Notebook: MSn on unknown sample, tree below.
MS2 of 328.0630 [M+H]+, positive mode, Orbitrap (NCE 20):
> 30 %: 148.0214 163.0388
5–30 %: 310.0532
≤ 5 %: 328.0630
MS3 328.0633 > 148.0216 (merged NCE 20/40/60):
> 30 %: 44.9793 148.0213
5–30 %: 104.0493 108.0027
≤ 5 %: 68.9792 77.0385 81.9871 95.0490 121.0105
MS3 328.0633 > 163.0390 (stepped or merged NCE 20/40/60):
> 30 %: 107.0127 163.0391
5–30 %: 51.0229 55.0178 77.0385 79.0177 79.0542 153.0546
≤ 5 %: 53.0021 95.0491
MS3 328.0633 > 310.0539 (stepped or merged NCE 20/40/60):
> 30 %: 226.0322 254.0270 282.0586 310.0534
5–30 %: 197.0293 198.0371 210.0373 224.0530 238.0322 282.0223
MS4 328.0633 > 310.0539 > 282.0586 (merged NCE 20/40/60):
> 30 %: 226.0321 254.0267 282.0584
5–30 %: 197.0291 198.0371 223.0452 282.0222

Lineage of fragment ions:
C17H14NO4S+ -(C9H8O4)-> C8H6NS+
C17H14NO4S+ -(C8H7NOS)-> C9H7O3+
C17H14NO4S+ -(H2O)-> C17H12NO3S+ -(CO)-> C16H12NO2S+
FORMULA: C17H13NO4S
SMILES: c12ccccc1sc(COC(=O)c1ccc3c(c1)OCCO3)n2
